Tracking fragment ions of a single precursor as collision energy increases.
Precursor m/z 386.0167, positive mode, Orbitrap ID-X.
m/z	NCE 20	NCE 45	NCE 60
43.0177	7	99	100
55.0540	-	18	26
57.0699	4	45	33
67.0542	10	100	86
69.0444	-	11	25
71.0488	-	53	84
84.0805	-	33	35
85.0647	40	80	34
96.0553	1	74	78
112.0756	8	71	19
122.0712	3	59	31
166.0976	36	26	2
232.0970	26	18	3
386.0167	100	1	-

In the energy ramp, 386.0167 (C14H17BrN3O3S+) starts as the base peak and 43.0177 (C2H3O+) ends as it.
Q: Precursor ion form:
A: [M+H]+
Q: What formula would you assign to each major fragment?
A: 166.0976 C8H12N3O+, 122.0712 C6H8N3+, 96.0553 C4H6N3+, 85.0647 C5H9O+, 71.0488 C4H7O+, 69.0444 C3H5N2+, 67.0542 C5H7+, 57.0699 C4H9+
Q: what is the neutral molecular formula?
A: C14H16BrN3O3S
Q: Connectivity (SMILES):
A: O=S(=O)(Nc1cnn(CC2CCCO2)c1)c1cccc(Br)c1
